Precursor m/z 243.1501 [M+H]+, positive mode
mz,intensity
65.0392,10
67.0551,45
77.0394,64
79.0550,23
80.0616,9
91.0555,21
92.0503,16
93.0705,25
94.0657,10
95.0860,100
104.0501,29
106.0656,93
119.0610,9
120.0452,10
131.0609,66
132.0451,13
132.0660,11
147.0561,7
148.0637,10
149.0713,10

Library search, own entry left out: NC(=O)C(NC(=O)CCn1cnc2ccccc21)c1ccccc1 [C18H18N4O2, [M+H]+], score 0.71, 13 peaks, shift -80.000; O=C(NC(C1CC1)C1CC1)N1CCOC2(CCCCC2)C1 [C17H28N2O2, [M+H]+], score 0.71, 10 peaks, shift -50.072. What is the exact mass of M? 242.1419. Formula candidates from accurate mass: C12H19FN2O2 (-1.0 ppm), C15H18N2O (+3.8 ppm), C9H20F2N2O3 (-5.7 ppm); 7 CHNOPSFCl formulas within 10 ppm. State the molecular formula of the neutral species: C15H18N2O. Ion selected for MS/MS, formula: C15H19N2O+. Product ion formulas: 131.0609 C8H7N2+, 106.0656 C7H8N+, 104.0501 C7H6N+, 95.0860 C7H11+, 93.0705 C7H9+, 79.0550 C6H7+, 77.0394 C6H5+, 67.0551 C5H7+. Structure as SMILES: O=C1NCc2ccc(NC3CC4CCC3C4)cc21. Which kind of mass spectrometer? Bruker timsTOF Pro 2. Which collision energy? 60 eV.
